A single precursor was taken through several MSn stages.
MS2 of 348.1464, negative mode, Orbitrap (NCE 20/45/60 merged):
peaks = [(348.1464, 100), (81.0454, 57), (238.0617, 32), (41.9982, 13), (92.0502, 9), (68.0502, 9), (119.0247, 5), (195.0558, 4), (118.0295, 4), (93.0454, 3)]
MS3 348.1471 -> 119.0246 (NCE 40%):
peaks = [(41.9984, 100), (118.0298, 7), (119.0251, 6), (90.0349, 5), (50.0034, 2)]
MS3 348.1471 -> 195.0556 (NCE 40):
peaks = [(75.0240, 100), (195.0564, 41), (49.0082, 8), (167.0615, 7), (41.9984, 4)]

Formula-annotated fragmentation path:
C19H18N5O2- -(C13H15N3O)-> C6H3N2O-
C19H18N5O2- -(C7H11N3O)-> C12H7N2O-
Adduct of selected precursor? [M-H]-. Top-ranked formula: C19H19N5O2. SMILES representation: c1cc(NC(=O)c2cc(C)nn2CC)cc(C(=O)Nc2ccccn2)c1.
